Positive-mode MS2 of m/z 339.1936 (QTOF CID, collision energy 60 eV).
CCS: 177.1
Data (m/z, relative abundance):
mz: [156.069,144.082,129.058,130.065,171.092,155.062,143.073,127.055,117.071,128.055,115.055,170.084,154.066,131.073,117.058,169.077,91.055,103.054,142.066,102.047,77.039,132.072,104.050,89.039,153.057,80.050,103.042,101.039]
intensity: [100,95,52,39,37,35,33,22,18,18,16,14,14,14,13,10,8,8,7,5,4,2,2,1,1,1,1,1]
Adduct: [M+H]+
Formula: C18H22N6O
Smiles: COC1CN(Cc2ccnn2-c2ccccc2C)CC1c1c[nH]nn1
